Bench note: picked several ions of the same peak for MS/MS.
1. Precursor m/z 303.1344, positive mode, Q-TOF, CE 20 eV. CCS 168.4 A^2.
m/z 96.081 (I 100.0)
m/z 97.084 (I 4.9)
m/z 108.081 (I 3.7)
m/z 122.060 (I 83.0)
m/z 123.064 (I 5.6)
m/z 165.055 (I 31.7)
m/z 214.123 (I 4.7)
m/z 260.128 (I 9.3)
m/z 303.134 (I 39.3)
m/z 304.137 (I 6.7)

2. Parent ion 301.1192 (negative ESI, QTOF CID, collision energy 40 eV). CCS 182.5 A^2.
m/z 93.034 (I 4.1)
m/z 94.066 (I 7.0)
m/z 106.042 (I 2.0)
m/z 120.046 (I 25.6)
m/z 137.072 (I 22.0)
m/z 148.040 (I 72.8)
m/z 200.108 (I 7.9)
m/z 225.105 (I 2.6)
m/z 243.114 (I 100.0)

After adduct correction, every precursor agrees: 302.1271 from 303.1344 as [M+H]+, 302.1265 from 301.1192 as [M-H]-.
{"formula": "C16H18N2O4", "fragments": "from the [M+H]+ precursor, 165.055 C9H9O3+, 122.060 C7H8NO+, 108.081 C7H10N+, 96.081 C6H10N+", "smiles": "Cc1ccc(C(=O)NCc2cccc(OCC(=O)O)c2)n1C", "name": "2-(3-{[(1,5-dimethyl-1H-pyrrol-2-yl)formamido]methyl}phenoxy)acetic acid"}
